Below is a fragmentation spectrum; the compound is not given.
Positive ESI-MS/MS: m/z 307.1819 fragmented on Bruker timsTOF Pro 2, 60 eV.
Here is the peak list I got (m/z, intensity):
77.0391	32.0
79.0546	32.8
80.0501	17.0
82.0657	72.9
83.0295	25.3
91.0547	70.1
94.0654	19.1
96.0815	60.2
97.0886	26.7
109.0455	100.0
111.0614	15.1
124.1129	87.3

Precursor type [M+H]+; M(neutral) = 307.1819 - 1.0073 = 306.1746 Da.
Elemental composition C17H23FN2O2 (+0.9 ppm, RDBE 7), picked from 17 formulas within 10 ppm.
Product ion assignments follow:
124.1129 C8H14N+, loss of C9H10FNO2
109.0455 C7H6F+, loss of C10H18N2O2; fluorobenzyl
96.0815 C6H10N+, loss of C11H14FNO2
94.0654 C6H8N+, loss of C11H16FNO2
91.0547 C7H7+, loss of C10H17FN2O2
83.0295 C5H4F+, loss of C12H20N2O2
82.0657 C5H8N+, loss of C12H16FNO2
79.0546 C6H7+, loss of C11H17FN2O2
77.0391 C6H5+, loss of C11H19FN2O2; phenyl
Structural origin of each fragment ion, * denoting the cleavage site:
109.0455 *c1cc(C)ccc1F
96.0815 *CCC1(*)CC(N)C1
94.0654 *CCC1(*)CC(N)C1
91.0547 *c1ccc(C)cc1*
Compound: Cc1ccc(F)c(OCC(=O)N2CCCCC23CC(N)C3)c1; Formula: C17H23FN2O2
